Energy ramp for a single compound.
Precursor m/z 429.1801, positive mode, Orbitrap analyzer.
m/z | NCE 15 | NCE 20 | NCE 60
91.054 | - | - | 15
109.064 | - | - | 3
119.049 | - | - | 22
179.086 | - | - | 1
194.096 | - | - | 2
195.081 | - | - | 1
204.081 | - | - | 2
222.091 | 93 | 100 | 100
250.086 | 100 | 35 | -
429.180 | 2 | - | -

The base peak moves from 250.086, C16H12NO2+, at the lowest energy to 222.091, C15H12NO+, at the highest.
1. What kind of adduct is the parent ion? [M+H]+
2. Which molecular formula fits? C26H24N2O4
3. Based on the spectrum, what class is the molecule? Organic acids and derivatives / Carboxylic acids and derivatives
4. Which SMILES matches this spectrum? COC(=O)C(Cc1ccccc1)NC(=O)C(c1ccccc1)N1Cc2ccccc2C1=O
